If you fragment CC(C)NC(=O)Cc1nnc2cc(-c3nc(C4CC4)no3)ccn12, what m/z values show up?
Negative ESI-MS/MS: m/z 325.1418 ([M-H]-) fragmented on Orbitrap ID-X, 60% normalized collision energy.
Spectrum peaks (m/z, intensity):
strong (>30%): 157.0510 116.0247 41.9980
medium (5-30%): 199.0490 92.0499 117.0326 196.0748 113.0349 89.0140 66.0346
